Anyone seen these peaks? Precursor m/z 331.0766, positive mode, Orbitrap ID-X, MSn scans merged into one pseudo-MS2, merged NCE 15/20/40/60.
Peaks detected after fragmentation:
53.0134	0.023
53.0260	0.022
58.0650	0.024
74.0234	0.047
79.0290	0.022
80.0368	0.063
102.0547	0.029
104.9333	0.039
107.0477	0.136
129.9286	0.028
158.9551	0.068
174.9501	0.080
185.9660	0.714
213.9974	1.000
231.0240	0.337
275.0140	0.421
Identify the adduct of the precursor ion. [M+H]+. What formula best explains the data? C12H19BrN4O2. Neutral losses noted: C4H8 (butene) to 275.0140. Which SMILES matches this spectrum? CC(C)(C)OC(=O)NCCCNc1ncc(Br)cn1. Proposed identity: tert-Butyl (3-((5-bromopyrimidin-2-yl)amino)propyl)carbamate.
